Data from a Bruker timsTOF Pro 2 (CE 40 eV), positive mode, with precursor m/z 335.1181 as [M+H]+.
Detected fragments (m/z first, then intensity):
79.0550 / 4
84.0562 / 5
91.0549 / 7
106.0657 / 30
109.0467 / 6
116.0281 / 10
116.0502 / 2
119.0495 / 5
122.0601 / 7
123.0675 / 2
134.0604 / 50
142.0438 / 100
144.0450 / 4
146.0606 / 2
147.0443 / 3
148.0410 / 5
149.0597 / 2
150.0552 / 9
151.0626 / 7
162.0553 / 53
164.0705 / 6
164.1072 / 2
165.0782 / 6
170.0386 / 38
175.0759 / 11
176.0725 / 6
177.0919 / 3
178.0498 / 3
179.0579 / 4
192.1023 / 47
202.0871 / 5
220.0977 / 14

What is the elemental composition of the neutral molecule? C15H18N4O3S
Functional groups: amide, thioether, benzene ring
Annotated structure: CC(Sc1nncn1C)C(=O)Nc1ccc2c(c1)OCCCO2
